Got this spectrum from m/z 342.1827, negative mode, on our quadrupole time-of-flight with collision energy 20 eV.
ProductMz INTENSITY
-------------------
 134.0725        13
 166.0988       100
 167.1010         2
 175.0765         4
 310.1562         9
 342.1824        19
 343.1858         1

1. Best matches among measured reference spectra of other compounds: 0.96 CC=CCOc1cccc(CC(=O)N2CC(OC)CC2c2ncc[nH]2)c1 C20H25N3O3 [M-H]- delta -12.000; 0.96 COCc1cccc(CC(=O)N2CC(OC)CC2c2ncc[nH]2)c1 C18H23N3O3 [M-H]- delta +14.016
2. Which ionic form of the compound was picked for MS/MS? [M-H]-
3. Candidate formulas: C11H27ClFN7O2 (+0.3 ppm), C19H25N3O3 (+1.1 ppm), C17H27F2N3S (+1.8 ppm); 38 CHNOPSFCl formulas within 10 ppm
4. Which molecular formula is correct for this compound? C19H25N3O3
5. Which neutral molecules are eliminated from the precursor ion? CH4O (methanol) to 310.1562
6. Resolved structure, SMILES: CCCOc1cccc(CC(=O)N2CC(OC)CC2c2ncc[nH]2)c1
